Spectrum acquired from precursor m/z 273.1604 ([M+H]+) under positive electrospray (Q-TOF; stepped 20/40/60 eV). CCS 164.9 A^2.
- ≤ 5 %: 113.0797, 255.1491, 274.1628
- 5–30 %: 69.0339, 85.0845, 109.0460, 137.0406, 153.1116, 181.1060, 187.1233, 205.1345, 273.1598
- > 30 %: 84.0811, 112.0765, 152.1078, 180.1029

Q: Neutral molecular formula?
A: C16H20N2O2
Q: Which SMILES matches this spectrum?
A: O=C(Nc1ccccc1)C1CCN(C(=O)C2CC2)CC1
